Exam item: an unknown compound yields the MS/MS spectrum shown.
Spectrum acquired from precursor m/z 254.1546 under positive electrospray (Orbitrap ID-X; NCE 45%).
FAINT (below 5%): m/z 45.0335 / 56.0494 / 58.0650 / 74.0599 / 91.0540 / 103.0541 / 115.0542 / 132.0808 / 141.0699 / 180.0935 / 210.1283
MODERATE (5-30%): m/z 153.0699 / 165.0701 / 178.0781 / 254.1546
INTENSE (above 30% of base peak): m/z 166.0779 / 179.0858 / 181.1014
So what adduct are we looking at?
[M+H]+
Which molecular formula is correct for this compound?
C17H19NO
Annotated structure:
CN1CCOC(c2ccccc2)c2ccccc2C1
Record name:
Nefopam
